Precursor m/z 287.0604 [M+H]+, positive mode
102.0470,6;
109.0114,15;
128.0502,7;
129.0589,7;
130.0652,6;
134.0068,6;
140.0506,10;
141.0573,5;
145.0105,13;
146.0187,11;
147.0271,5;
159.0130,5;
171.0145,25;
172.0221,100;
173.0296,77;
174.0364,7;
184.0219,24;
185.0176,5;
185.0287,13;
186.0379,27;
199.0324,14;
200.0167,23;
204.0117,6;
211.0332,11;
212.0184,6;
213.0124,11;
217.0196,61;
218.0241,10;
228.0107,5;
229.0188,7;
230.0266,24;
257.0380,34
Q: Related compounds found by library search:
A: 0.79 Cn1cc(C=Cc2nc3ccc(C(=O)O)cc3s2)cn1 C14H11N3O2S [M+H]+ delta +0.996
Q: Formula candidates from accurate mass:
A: C13H10N4O2S (+2.4 ppm), C8H5F3N8O (-2.5 ppm), C9H18O6S2 (-4.7 ppm), C20H11Cl (-6.3 ppm); 47 CHNOPSFCl formulas within 10 ppm
Q: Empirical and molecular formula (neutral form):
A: C13H10N4O2S
Q: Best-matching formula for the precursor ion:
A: C13H11N4O2S+
Q: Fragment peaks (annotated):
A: 204.0117 C10H6NO2S+; 172.0221 C10H6NS+; 171.0145 C10H5NS+; 145.0105 C9H5S+; 134.0068 C7H4NS+
Q: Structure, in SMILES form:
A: Cn1nncc1C=Cc1nc2ccc(C(=O)O)cc2s1
Q: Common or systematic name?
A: 2-[2-(1-methyl-1H-1,2,3-triazol-5-yl)ethenyl]-1,3-benzothiazole-6-carboxylic acid
Q: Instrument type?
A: Bruker timsTOF Pro 2
Q: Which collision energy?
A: 60 eV
Q: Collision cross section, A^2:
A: 174.3
